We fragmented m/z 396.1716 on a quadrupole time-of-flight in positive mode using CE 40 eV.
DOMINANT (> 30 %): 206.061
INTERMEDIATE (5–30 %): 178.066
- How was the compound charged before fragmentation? [M+H]+
- Formulas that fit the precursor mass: C10H22F5N9S (+1.1 ppm), C25H21N3O2 (+2.4 ppm), C13H25F4N3O6 (-9.2 ppm); 101 CHNOPSFCl formulas within 10 ppm
- Provide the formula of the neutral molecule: C25H21N3O2
- Main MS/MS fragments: 206.061 C14H8NO+, 178.066 C13H8N+
- RDBE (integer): 17
- Give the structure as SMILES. Cc1cc(NC(=O)c2ccccc2-c2ccccc2C#N)ccc1N1CCCC1=O
